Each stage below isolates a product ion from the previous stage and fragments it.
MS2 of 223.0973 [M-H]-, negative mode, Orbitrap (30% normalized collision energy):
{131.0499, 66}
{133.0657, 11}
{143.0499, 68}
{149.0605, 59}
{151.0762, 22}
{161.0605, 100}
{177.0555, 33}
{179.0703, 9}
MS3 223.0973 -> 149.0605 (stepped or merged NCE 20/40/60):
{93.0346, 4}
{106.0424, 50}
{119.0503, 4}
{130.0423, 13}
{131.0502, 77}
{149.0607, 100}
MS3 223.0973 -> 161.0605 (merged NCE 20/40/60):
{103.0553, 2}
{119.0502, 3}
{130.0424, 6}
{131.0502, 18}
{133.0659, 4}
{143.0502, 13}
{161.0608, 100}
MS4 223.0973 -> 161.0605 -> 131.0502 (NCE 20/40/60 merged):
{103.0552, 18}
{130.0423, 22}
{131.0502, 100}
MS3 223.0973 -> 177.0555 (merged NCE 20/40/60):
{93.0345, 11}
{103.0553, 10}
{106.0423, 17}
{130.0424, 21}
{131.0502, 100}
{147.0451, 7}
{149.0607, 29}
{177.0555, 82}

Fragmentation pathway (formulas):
C12H15O4- -(C3H6O2)-> C9H9O2-
C12H15O4- -(C2H6O2)-> C10H9O2- -(CH2O)-> C9H7O-
C12H15O4- -(C2H6O)-> C10H9O3-
Suggest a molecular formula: C12H16O4. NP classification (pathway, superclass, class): Polyketides / Aromatic polyketides. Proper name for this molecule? Sordariol. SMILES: CC(O)C(O)C=Cc1cccc(O)c1CO. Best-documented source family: Sordariaceae.
